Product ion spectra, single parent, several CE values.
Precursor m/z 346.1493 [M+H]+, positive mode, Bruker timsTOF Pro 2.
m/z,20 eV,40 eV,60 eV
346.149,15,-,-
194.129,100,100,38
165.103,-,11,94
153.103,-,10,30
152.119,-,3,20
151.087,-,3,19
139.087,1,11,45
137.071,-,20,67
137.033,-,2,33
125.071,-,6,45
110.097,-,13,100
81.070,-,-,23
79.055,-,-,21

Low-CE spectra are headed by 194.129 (C10H16N3O+); high-CE spectra are headed by 110.097 (C7H12N+).
Interpreted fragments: 194.129 C10H16N3O+; 165.103 C9H13N2O+; 153.103 C8H13N2O+; 152.119 C8H14N3+; 151.087 C8H11N2O+; 139.087 C7H11N2O+; 137.071 C7H9N2O+; 137.033 C4H4F3N2+
Which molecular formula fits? C14H18F3N5O2
Which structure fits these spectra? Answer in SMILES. Cc1nnc(C2CCCN(Cc3nc(CC(F)(F)F)no3)C2C)o1
